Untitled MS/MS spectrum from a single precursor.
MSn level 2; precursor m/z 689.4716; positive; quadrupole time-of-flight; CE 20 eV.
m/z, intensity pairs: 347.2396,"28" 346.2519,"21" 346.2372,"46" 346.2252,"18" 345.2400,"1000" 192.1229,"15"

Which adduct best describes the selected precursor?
[2M+H]+
Deduce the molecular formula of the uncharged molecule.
C18H28N6O
Structure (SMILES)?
Cn1ccnc1C(NC(=O)NC1(C)C(C)(C)C1(C)C)c1nccn1C
